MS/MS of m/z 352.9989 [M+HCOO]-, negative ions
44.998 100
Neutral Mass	308.0007
Formula	C15H10Cl2O3
Groups	lactone; alcohol; benzene ring; aryl chloride
Smiles	O=C1OC(C(O)c2cccc(Cl)c2Cl)c2ccccc21
Instrument	Orbitrap ID-X
Collision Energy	NCE 15
